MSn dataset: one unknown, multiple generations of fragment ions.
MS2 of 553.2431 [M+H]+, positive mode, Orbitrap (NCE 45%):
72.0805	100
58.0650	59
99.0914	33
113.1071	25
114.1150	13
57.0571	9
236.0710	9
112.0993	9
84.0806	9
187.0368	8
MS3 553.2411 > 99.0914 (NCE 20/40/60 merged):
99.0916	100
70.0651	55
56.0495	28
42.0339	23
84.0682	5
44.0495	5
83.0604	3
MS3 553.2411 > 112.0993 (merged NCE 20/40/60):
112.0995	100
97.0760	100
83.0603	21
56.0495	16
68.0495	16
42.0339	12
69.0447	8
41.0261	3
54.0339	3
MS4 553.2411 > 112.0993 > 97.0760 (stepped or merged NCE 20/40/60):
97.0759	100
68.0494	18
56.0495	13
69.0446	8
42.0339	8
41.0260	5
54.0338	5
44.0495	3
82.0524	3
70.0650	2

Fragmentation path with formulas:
C30H32F3N4O3+ -(C25H21F3N2O3)-> C5H11N2+
C30H32F3N4O3+ -(C24H20F3N2O3)-> C6H12N2+ -(CH3)-> C5H9N2+
- Neutral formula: C30H31F3N4O3
- What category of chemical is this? Anilides
- Putative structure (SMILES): CCN1CCN(Cc2ccc(C(=O)Nc3ccc(C)c(Oc4ccc5c(c4)CC(=O)N5)c3)cc2C(F)(F)F)CC1
- Common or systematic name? DDR1-IN-1
